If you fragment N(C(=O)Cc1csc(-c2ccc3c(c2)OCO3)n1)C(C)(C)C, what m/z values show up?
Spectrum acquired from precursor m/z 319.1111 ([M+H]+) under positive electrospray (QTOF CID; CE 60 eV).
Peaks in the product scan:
148.0399 100
218.0281 33
70.9965 15
188.0173 9
160.0223 7
133.0116 7
161.0062 4
121.0290 3
174.0558 2
118.0296 2
